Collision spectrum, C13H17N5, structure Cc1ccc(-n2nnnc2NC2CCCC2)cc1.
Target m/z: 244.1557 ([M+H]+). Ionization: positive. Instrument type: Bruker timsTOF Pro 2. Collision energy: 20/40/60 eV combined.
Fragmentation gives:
strong (>30%): 176.0934 [C8H10N5+] 133.0767 91.0545 [C7H7+] 106.0655
medium (5-30%): 133.0637 118.0650 79.0543 [C6H7+] 77.0391 [C6H5+]
